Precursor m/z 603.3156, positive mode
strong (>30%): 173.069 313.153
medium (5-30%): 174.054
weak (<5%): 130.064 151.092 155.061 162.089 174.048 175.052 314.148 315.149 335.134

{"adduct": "[2M+Na]+", "formula": "C16H22N2O3", "groups": "carboxylic acid; amide; pyridine", "smiles": "CCc1ccnc(C(=O)NC2(CC(=O)O)CCCCC2)c1", "instrument": "Bruker timsTOF Pro 2", "collision_energy": "60 eV", "ccs": "248.9"}
